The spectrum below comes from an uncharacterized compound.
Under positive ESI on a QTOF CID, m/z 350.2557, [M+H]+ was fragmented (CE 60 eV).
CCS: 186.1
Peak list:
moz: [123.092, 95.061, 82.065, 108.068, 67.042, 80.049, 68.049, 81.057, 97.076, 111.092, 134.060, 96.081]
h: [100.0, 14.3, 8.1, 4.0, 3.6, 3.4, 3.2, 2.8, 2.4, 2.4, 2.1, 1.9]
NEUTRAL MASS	349.2478
PRECURSOR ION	C18H32N5O2+
FORMULA	C18H31N5O2
RDBE	6
SMILES	CCc1nn(C)cc1CN1CCN(C(C)C(=O)N2CCOCC2)CC1
NAME	2-{4-[(3-ethyl-1-methyl-1H-pyrazol-4-yl)methyl]piperazin-1-yl}-1-(morpholin-4-yl)propan-1-one
